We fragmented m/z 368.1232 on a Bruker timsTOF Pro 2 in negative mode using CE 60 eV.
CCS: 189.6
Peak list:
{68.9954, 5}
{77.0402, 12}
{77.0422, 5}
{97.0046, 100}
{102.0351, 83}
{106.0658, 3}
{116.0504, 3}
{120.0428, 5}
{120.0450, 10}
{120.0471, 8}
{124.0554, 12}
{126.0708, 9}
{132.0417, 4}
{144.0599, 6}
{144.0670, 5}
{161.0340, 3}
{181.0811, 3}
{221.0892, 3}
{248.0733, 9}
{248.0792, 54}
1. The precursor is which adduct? [M-H]-
2. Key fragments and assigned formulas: 126.0708 C7H9FN-, 124.0554 C7H7FN-, 97.0046 C3HN2O2-, 77.0402 C6H5-, 68.9954 CF3-
3. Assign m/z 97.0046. C3HN2O2-
4. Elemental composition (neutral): C17H18F3N3O3
5. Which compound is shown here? 2-[(5-phenyl-1,3,4-oxadiazol-2-yl)oxy]-N-[3-(trifluoromethyl)cyclohexyl]acetamide
6. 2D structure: O=C(COc1nnc(-c2ccccc2)o1)NC1CCCC(C(F)(F)F)C1
